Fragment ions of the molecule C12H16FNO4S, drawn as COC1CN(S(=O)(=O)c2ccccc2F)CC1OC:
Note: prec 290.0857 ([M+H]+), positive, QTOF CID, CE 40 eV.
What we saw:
- Dominant (30-100%): 95.0300,98.0607,158.9919
- Intermediate (5-30%): 74.0158,75.0237,83.0374,111.0244,123.0357,142.9973
- Minor (0-5%): 68.0500,71.0500,83.0300,226.0335
Collision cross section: 154.2
